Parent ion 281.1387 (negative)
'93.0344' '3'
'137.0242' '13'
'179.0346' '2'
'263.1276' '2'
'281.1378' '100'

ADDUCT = [M-H]-
NEUTRAL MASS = 282.1467
FORMULA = C15H22O5
CLASS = Prenol lipids / Sesquiterpenoids
NP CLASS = Terpenoids; Sesquiterpenoids
SMILES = CC(C)(O)CCCC(C)(O)c1ccc(C(=O)O)cc1O
NAME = Hydroxysydonic acid
INSTRUMENT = Orbitrap ID-X
COLLISION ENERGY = NCE 20
